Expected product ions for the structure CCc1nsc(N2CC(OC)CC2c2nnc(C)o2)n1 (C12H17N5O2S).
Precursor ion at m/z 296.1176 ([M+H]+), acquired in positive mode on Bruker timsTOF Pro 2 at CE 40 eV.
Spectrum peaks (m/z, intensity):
# m/z	norm. int.	Ion
180.060	100	C8H10N3S+
125.017	52	C5H5N2S+
212.086	41	C9H14N3OS+
98.007	16	C4H4NS+
67.042	4	C4H5N+
89.006	3
88.022	3
157.044	2
Ion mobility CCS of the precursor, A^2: 164.7
